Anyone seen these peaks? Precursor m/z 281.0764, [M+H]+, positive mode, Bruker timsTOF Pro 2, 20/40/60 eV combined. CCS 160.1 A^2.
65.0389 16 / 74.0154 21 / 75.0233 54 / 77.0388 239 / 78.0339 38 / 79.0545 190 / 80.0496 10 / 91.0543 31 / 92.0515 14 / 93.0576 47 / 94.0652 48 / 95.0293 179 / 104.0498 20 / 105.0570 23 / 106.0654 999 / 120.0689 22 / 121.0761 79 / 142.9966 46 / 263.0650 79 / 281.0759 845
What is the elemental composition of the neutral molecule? C13H13FN2O2S. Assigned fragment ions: 263.0650 C13H12FN2OS+; 121.0761 C7H9N2+; 106.0654 C7H8N+; 95.0293 C6H4F+; 94.0652 C6H8N+; 79.0545 C6H7+; 77.0388 C6H5+; 75.0233 C6H3+. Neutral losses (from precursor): H2O (water) to 263.0650. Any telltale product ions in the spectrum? 77.0388 = phenyl. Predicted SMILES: n1cccc(C)c1CNS(=O)(=O)c1ccc(F)cc1.
